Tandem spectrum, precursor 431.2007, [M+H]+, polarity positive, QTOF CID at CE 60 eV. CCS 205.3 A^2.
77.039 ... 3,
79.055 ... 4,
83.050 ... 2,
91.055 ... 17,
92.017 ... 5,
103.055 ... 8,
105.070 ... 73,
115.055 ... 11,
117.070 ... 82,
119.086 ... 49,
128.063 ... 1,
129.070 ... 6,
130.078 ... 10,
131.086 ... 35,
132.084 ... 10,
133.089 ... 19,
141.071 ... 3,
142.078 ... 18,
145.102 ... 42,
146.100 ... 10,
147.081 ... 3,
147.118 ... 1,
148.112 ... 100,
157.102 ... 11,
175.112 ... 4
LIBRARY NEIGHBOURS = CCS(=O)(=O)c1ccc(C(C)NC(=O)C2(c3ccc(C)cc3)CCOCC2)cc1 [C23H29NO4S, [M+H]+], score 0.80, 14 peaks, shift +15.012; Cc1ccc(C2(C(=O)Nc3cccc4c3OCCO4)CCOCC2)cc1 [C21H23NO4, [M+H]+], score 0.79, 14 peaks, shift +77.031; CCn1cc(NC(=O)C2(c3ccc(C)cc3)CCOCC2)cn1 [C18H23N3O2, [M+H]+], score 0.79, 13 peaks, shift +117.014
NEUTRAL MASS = 430.1926
FORMULA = C23H30N2O4S
FRAGMENTS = 148.112 C10H14N+, 145.102 C11H13+, 142.078 C11H10+, 133.089 C9H11N+, 131.086 C10H11+, 119.086 C9H11+, 117.070 C9H9+, 105.070 C8H9+
DIAGNOSTIC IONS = 91.055 = benzyl/tropylium
RDBE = 10
SMILES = CN(C)S(=O)(=O)c1ccc(C(C)NC(=O)C2(c3ccc(C)cc3)CCOCC2)cc1
